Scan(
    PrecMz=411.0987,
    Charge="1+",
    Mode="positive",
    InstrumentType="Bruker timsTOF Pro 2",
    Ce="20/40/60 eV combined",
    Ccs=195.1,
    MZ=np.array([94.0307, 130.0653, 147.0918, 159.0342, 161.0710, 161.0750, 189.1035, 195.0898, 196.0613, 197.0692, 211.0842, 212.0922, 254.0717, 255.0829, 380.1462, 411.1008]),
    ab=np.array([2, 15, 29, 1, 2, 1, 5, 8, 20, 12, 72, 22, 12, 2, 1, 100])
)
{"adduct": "[M+Na]+", "neutral_mass": "388.1093", "formula": "C19H20N2O5S", "smiles": "COC(=O)c1ccc(S(=O)(=O)N2CCCc3cccc(NC(C)=O)c32)cc1"}
